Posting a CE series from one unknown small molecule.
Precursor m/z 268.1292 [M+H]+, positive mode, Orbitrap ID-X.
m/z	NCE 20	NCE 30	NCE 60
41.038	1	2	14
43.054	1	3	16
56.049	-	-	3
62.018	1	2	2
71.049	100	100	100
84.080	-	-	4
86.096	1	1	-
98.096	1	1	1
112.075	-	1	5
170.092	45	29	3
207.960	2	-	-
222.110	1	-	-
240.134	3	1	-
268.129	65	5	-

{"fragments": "170.092 C7H12N3O2+; 71.049 C4H7O+; 43.054 C3H7+; 41.038 C3H5+", "formula": "C12H17N3O4", "smiles": "O=C(C1CCCO1)N1CCC(c2n[nH]c(=O)o2)CC1", "name": "5-[1-(oxolane-2-carbonyl)piperidin-4-yl]-2,3-dihydro-1,3,4-oxadiazol-2-one"}
